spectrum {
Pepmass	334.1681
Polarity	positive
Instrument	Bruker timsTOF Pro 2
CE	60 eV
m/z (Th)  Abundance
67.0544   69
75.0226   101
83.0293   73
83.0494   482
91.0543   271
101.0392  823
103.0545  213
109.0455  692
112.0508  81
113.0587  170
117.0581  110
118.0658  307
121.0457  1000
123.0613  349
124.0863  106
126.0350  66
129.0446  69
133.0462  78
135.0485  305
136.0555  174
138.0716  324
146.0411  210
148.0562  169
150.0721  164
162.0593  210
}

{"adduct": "[M+H]+", "candidate_formulas": "C16H20FN5O2 (+2.2 ppm), C13H24FN5O2S (-8.0 ppm), C11H18F3N9 (-8.7 ppm), C14H28N3O2PS (-9.5 ppm); 37 CHNOPSFCl formulas within 10 ppm", "formula": "C16H20FN5O2", "fragments": "121.0457 C8H6F+, 109.0455 C7H6F+, 83.0494 C5H7O+", "smiles": "Cc1nnnn1C(Cc1cccc(F)c1)C(=O)NCC1CCOC1"}
